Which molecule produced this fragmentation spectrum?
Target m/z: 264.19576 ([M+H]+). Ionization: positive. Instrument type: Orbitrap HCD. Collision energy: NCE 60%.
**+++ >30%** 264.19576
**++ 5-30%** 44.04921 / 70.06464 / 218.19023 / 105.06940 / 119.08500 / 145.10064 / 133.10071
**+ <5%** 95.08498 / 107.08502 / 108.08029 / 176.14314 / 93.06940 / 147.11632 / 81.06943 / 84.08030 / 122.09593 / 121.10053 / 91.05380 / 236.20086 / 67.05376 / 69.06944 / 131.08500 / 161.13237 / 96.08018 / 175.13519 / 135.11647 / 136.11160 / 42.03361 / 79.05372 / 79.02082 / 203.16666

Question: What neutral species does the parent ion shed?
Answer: CH2O2 (formic acid (or H2O + CO)) to 218.19023
Question: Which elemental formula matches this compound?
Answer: C16H25NO2
Question: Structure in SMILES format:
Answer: CC(C)C1C2OC(=O)C1C1CCC3CN(C)C2C31C
Question: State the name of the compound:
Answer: Dendrobine
Question: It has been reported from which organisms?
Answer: Dendrobium nobile, Dendrobium linawianum, Dendrobium chrysanthum
